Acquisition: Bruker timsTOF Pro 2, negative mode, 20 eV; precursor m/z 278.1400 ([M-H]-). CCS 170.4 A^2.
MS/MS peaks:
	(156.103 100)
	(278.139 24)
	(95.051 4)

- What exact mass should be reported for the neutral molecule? 279.1471
- Provide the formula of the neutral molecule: C15H21NO4
- Looking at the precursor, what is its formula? C15H20NO4-
- Single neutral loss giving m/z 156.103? C7H6O2
- Enter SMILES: O=C(O)CCC1CCCCN1C(=O)CCc1ccco1
